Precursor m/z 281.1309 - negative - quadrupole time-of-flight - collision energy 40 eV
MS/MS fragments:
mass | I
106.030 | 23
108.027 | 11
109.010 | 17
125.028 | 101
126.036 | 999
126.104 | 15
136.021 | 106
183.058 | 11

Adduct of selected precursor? [M-H]-. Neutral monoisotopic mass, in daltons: 282.1380. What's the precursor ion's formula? C14H18FN2O3-. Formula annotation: C14H19FN2O3. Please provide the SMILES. N(CC(=O)Nc1cc(F)ccc1O)C(=O)CCC(C)C. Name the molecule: N-{[(5-fluoro-2-hydroxyphenyl)carbamoyl]methyl}-4-methylpentanamide.
